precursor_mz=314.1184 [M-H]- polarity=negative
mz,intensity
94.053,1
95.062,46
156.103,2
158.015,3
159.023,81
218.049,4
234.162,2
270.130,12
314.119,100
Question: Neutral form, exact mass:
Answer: 315.1253
Question: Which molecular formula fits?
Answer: C13H21N3O4S
Question: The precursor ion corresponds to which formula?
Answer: C13H20N3O4S-
Question: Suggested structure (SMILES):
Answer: C1CCCCCN(S(=O)(=O)c2c(C)n[nH]c2C)C1C(=O)O
Question: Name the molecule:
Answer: 1-[(3,5-dimethyl-1H-pyrazol-4-yl)sulfonyl]azocane-2-carboxylic acid
Question: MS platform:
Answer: Bruker timsTOF Pro 2
Question: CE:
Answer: 20/40/60 eV combined
Question: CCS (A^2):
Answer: 167.1
